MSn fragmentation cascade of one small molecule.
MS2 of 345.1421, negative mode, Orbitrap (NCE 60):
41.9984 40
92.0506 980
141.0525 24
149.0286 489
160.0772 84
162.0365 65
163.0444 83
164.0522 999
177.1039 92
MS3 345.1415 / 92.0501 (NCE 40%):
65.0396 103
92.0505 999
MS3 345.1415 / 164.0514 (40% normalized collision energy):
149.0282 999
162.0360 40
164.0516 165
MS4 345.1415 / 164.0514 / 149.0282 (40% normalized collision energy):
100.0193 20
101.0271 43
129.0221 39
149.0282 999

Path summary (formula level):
C19H19F2N2O2-, minus C13H13F2NO2 gives C6H6N-
C19H19F2N2O2-, minus C10H12FNO gives C9H7FNO-, minus CH3 gives C8H4FNO-
Question: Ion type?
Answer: [M-H]-
Question: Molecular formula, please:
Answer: C19H20F2N2O2
Question: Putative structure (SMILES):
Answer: CC(C(=O)NC(C)(C)C(=O)Nc1ccccc1)c1c(F)cccc1F
